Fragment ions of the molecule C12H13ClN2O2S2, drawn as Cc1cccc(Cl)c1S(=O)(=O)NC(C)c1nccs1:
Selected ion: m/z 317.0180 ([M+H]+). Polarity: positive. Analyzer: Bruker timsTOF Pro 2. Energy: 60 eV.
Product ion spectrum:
70.995(3)
86.006(5) = C3H4NS+
89.039(6) = C7H5+
99.000(3)
112.022(100) = C5H6NS+
125.016(7) = C7H6Cl+
Collision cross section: 163.1
